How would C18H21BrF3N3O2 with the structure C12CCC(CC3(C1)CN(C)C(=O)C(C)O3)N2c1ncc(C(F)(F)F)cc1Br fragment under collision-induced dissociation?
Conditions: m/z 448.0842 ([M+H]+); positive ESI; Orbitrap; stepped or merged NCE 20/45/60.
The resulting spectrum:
strong (>30%): 105.069 [C8H9+] 448.084 [C18H22BrF3N3O2+]
medium (5-30%): 58.065 [C3H8N+] 67.054 [C5H7+] 79.054 [C6H7+] 86.060 [C4H8NO+] 108.080 [C7H10N+] 136.112 [C9H14N+] 140.070 [C7H10NO2+] 180.138 [C11H18NO+] 208.133 [C12H18NO2+] 240.958 [C6H5BrF3N2+] 252.958 [C7H5BrF3N2+] 307.005 [C11H11BrF3N2+] 316.990 [C12H9BrF3N2+] 345.021 [C14H13BrF3N2+]
